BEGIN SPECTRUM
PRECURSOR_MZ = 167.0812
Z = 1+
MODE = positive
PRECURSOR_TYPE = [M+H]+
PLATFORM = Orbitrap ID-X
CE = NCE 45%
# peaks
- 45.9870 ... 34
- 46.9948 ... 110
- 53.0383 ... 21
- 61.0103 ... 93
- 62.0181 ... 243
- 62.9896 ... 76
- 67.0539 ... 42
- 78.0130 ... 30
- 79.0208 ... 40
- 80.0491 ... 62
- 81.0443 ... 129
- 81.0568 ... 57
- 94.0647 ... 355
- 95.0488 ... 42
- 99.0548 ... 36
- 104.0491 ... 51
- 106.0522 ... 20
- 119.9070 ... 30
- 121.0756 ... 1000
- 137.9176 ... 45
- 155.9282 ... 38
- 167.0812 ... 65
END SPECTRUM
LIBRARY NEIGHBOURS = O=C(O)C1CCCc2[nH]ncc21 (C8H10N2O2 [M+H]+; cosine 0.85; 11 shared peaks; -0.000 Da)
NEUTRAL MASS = 166.0742
FORMULA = C8H10N2O2
SMILES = O=C(O)C1CCc2[nH]ncc2C1
